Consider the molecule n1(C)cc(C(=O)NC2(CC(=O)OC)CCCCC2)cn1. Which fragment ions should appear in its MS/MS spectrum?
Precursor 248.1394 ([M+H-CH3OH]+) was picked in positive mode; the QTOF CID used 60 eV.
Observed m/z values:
S (>30%) at m/z 109.0404.
M (5-30%) at m/z 77.0391 79.0543 82.0288 95.0862.
W (<5%) at m/z 67.0541 81.0451 81.0712 93.0689.
Collision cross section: 156.0
